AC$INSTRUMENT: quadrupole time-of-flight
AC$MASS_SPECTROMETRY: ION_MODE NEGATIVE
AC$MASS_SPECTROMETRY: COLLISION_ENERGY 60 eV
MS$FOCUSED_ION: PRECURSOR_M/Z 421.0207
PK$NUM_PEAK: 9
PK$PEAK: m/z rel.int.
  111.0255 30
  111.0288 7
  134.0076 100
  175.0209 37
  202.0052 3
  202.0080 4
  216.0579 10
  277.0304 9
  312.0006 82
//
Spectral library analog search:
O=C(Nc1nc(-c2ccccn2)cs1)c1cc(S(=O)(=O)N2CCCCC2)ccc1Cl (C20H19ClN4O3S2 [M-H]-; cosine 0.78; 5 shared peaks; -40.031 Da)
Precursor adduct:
[M-H]-
What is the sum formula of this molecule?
C17H15ClN4O3S2
Write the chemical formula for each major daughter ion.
312.0006 C15H7ClN3OS-, 202.0080 C9H4N3OS-, 134.0076 C7H4NS-
Output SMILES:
CN(C)S(=O)(=O)c1ccc(Cl)c(C(=O)Nc2nc(-c3ccccn3)cs2)c1
